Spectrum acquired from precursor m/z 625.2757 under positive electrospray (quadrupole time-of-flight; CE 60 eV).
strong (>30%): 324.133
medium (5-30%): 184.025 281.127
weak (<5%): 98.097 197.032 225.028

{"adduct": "[2M+Na]+", "formula": "C16H19N3O3", "fragments": "324.133 C16H19N3NaO3+; 225.028 C10H6N2NaO3+", "groups": "amide; benzene ring", "smiles": "O=C(COc1ccccc1-c1nnco1)N1CCCCCC1"}
